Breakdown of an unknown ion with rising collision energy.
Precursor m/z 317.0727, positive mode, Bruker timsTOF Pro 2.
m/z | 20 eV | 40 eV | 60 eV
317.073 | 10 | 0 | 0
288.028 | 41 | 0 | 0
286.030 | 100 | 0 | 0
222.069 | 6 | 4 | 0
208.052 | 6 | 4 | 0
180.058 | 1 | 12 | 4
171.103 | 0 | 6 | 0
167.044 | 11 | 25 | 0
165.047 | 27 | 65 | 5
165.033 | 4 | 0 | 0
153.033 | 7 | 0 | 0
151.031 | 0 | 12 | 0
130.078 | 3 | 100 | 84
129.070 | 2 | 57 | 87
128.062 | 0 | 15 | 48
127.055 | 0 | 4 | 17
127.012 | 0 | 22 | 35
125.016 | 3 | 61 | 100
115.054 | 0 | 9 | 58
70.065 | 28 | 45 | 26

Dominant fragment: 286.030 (C12H13ClNO3S+) at low energy, 125.016 (C7H6Cl+) at high energy.
Question: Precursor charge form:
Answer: [M+H]+
Question: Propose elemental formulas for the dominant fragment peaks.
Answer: 286.030 C12H13ClNO3S+, 180.058 C10H11ClN+, 165.047 C10H10Cl+, 151.031 C9H8Cl+, 130.078 C10H10+, 129.070 C10H9+, 128.062 C10H8+, 127.055 C10H7+
Question: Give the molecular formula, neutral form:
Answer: C13H17ClN2O3S
Question: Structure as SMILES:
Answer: CNS(=O)(=O)CC(=O)N1CCCC1c1ccccc1Cl
